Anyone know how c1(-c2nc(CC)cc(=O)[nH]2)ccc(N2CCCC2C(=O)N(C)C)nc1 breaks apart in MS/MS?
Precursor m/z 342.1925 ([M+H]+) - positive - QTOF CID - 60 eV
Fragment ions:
mz[91.055]=0.21; mz[98.060]=0.28 (C5H8NO+); mz[103.029]=0.11 (C6H3N2+); mz[120.056]=0.14; mz[131.061]=0.11 (C8H7N2+); mz[143.061]=0.07 (C9H7N2+); mz[144.055]=0.09 (C8H6N3+); mz[145.076]=0.08 (C9H9N2+); mz[155.061]=0.08 (C10H7N2+); mz[157.064]=0.16; mz[170.071]=0.11 (C10H8N3+); mz[172.087]=0.87 (C10H10N3+); mz[200.082]=1.00 (C11H10N3O+); mz[202.095]=0.09; mz[241.109]=0.37 (C13H13N4O+); mz[253.108]=0.55 (C14H13N4O+); mz[254.116]=0.57; mz[267.125]=0.18 (C15H15N4O+); mz[269.140]=0.90 (C15H17N4O+)
Collision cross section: 187.8
